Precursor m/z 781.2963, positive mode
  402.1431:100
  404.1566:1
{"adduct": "[2M+Na]+", "formula": "C21H21N3O4", "precursor_ion": "C42H42N6NaO8+", "fragments": "402.1431 C21H21N3NaO4+", "instrument": "Bruker timsTOF Pro 2", "collision_energy": "20/40/60 eV combined", "ccs": "266.9"}
